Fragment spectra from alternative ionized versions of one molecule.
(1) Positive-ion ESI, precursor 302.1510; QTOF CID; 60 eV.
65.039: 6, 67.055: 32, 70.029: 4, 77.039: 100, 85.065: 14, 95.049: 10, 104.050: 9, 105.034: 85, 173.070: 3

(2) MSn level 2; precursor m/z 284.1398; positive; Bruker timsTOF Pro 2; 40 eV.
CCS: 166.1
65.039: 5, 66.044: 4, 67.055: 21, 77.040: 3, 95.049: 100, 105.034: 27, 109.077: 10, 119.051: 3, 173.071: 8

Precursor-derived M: 301.1437 from 302.1510 as [M+H]+, 301.1431 from 284.1398 as [M+H-H2O]+.
- What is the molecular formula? C16H19N3O3
- Annotate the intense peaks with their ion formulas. from the [M+H]+ precursor, 95.049 C6H7O+; 85.065 C5H9O+; 77.039 C6H5+; 67.055 C5H7+; 65.039 C5H5+
- Any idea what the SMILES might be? CC(NC(=O)C1(O)CCCC1)c1noc(-c2ccccc2)n1
